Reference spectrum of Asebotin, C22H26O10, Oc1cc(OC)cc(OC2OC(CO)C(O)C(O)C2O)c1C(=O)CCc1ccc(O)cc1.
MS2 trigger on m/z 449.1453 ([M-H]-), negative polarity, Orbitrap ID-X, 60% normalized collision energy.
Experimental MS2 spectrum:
81.034; 38
122.037; 24
124.016; 19
125.024; 70
151.003; 31
152.011; 100
166.027; 73
203.071; 26
243.102; 98
254.057; 33
269.080; 24
287.091; 58
